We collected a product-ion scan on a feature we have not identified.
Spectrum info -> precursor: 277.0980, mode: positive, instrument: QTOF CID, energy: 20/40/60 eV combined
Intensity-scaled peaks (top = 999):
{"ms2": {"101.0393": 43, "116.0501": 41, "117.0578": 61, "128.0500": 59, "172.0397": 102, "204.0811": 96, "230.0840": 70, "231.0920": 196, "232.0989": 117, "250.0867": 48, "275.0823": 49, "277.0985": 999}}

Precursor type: [M+H]+
Formula: C17H12N2O2
Predicted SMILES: O=C(O)c1ccc2nc(C=Cc3cccnc3)ccc2c1
Any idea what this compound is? 2-[2-(pyridin-3-yl)ethenyl]quinoline-6-carboxylic acid
